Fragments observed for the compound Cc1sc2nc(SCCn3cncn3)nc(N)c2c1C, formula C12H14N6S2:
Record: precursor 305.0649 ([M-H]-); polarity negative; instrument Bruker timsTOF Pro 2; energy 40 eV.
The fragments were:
210.019,72;
178.043,27 "C8H8N3S-";
178.037,15;
176.029,21 "C8H6N3S-";
124.020,19;
68.025,100 "C2H2N3-"
